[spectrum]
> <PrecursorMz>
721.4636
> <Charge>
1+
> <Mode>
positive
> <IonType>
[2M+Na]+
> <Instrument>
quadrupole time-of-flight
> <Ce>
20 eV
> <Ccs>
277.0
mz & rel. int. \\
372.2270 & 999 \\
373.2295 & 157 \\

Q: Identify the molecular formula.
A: C19H31N3O3
